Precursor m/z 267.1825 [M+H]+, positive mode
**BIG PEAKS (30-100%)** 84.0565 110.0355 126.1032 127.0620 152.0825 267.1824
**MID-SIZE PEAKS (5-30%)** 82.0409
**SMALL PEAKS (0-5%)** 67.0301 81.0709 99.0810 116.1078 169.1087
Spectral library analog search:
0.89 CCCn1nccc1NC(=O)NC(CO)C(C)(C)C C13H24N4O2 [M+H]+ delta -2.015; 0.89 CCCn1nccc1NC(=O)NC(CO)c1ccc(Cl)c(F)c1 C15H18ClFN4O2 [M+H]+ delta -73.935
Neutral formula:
C13H22N4O2
Main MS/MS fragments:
152.0825 C7H10N3O+; 110.0355 C4H4N3O+; 84.0565 C3H6N3+
Structure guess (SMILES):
C1COCCC1(C)NC(=O)Nc1ccnn1C(C)C
Which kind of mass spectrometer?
Bruker timsTOF Pro 2
Which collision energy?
stepped 20/40/60 eV
CCS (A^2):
167.9
